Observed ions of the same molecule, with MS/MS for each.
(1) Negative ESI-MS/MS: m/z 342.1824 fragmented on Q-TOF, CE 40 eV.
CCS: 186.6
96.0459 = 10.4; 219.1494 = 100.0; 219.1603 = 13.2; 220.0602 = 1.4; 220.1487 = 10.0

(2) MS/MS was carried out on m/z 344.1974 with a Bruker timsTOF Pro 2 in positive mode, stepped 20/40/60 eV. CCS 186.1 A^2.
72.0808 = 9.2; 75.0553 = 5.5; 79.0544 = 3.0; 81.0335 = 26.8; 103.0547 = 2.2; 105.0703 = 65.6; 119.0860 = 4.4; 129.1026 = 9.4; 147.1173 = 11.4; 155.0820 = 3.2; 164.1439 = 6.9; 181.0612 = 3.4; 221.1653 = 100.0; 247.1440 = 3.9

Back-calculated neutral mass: 343.1897 from 342.1824 as [M-H]-; 343.1901 from 344.1974 as [M+H]+.
- What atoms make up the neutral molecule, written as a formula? C19H25N3O3
- Main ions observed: from the [M+H]+ precursor, 221.1653 C13H21N2O+, 147.1173 C11H15+, 129.1026 C6H13N2O+, 81.0335 C5H5O+, 72.0808 C4H10N+
- Report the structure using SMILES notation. Cc1ccccc1C(C)(C)CNC(=O)CNC(=O)NCc1ccco1
